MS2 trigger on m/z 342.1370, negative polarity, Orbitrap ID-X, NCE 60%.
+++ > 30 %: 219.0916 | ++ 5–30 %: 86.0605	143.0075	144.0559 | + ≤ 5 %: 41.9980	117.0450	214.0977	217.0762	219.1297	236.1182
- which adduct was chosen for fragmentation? [M+Cl]-
- What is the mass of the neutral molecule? 307.1685
- From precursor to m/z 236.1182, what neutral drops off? C4H7ClO
- Which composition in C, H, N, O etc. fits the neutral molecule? C19H21N3O
- Degree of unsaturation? 11
- Give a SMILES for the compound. CC(C)C(=O)NC(Cc1ccccc1)c1nc2ccccc2[nH]1
